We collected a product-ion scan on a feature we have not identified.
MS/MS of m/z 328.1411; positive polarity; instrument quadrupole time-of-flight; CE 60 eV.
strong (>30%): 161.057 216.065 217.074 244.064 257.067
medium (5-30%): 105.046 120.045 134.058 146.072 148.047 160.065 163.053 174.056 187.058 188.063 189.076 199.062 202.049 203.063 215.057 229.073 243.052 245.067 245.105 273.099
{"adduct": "[M+H]+", "formula": "C16H17N5O3", "groups": "methoxy, nitrile, benzene ring, pyrimidine", "smiles": "CCCc1nc2c3cc(OC)c(OC)cc3n(CC#N)c(=O)n2n1"}
